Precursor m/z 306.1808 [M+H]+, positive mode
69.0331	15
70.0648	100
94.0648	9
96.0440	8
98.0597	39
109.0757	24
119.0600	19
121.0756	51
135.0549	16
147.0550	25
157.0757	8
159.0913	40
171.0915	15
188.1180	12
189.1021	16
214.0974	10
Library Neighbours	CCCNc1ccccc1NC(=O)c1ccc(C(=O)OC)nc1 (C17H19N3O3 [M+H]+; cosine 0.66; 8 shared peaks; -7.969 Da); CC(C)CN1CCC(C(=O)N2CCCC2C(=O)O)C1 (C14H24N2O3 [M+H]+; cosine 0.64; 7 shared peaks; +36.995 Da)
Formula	C16H23N3O3
Diagnostic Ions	70.0648 = pyrrolinium (proline/pyrrolidine immonium)
Smiles	CC(C)(C)OC(=O)N1CCC(C(=O)Nc2ccccc2N)C1
Instrument	Orbitrap ID-X
Collision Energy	NCE 60
